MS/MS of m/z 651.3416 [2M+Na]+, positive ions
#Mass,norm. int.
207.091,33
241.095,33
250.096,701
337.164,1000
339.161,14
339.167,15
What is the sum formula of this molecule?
C17H22N4O2
Report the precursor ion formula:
C34H44N8NaO4+
Enter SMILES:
Cn1ccnc1CC(NC(=O)N1CCOCC1)c1ccccc1
Instrument:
Bruker timsTOF Pro 2
Energy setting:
60 eV
Collision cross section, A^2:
258.1
